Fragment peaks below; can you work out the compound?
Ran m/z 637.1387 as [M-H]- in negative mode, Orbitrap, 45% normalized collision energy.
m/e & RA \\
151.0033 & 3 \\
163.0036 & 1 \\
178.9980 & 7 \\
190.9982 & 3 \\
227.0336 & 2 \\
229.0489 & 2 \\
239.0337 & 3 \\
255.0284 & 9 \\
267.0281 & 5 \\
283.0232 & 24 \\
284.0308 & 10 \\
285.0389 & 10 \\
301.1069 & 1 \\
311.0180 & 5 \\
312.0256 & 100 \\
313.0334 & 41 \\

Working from [M-H]-: M = 637.1387 + 1.0073 = 638.1460 Da.
586 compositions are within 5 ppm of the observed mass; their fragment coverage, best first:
C28H32ClF4O8P 0.0 ppm, 100%
C30H24F2N4O10 -0.1 ppm, 100%
C26H20F6N8O5 -0.2 ppm, 100%
C28H30O17 -3.6 ppm, 99%
Tied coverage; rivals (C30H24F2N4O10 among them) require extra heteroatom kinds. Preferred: C28H30O17, -3.6 ppm, RDBE 14.
Here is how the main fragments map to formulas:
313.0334 C16H9O7-, loss of C12H20O10
312.0256 C16H8O7-, loss of C12H21O10
311.0180 C16H7O7-, loss of C12H22O10
285.0389 C15H9O6-, loss of C13H20O11
284.0308 C15H8O6-, loss of C13H21O11
283.0232 C15H7O6-, loss of C13H22O11
267.0281 C15H7O5-, loss of C13H22O12
255.0284 C14H7O5-, loss of C14H22O12
151.0033 C7H3O4-, loss of C21H26O13; flavonoid A-ring RDA ion (1,3A-)
Bond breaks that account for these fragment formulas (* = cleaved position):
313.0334 *Oc1c(-c2ccc(O)cc2)oc2cc3c(c(O)c2c1=O)OCO3
312.0256 *Oc1c(-c2ccc(O)cc2)oc2cc3c(c(O)c2c1=O)OCO3
311.0180 *Oc1c(-c2ccc(O)cc2)oc2cc3c(c(O)c2c1=O)OCO3
What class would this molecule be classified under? Flavonoids / Flavonoid glycosides
Correct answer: O=c1c(OC2OC(CO)C(O)C(O)C2OC2OC(CO)C(O)C(O)C2O)c(-c2ccc(O)cc2)oc2cc3c(c(O)c12)OCO3 with formula C28H30O17
Stereochemistry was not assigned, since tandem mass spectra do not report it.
